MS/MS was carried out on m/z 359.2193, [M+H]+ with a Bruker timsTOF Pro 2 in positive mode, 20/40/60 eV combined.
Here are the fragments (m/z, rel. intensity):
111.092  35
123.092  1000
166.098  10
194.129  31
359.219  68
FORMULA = C18H26N6O2
SMILES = c1cc(C2C(C(=O)NCc3c(C)nn(C)c3C)CCC(=O)N2C)n(C)n1
